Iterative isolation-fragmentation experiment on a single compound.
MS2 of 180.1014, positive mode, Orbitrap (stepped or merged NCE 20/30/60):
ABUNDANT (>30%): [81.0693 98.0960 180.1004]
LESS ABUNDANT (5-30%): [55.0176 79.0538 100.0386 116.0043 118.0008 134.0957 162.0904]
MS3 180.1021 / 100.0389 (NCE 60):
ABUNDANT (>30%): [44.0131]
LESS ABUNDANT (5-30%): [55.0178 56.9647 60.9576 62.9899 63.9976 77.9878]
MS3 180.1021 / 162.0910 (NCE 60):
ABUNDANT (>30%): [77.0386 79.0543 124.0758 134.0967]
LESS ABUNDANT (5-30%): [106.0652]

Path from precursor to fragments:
C10H14NO2+, minus H2O gives C10H12NO+
- How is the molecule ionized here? [M+H-H2O]+
- Which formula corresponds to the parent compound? C10H15NO3
- Which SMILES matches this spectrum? CC(C)(C)c1cnc(CCC(=O)O)o1
